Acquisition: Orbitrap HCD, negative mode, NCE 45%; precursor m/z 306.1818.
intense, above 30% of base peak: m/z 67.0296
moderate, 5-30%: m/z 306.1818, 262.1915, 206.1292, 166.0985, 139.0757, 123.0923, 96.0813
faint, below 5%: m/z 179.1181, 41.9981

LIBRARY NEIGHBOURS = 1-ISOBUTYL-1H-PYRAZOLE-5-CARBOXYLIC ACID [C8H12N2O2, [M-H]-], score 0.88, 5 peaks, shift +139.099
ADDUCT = [M-H]-
CANDIDATE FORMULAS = C16H25N3O3 (-1.7 ppm), C9H22FN9O2 (+3.3 ppm), C16H28ClF2N (+4.0 ppm); 7 CHNOPSFCl formulas within 5 ppm
FORMULA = C16H25N3O3
DIAGNOSTIC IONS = 41.9981 = cyanate
SMILES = CC(C)(C)n1cc(C(=O)NC2(C(=O)O)CCCCCC2)cn1
